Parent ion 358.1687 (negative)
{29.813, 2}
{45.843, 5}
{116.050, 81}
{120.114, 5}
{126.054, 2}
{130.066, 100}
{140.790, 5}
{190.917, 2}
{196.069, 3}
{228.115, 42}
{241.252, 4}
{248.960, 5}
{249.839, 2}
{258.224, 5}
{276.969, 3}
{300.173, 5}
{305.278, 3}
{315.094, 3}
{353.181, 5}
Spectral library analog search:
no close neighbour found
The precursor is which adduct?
[M-H]-
Proposed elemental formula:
C18H22FN5O2
Give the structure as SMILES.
CC(=O)N1CCC(C)(C(=O)Nc2nnn(Cc3ccccc3F)c2C)C1
Identity:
1-acetyl-N-{1-[(2-fluorophenyl)methyl]-5-methyl-1H-1,2,3-triazol-4-yl}-3-methylpyrrolidine-3-carboxamide
MS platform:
Bruker timsTOF Pro 2
Energy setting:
60 eV
Collision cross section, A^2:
198.6
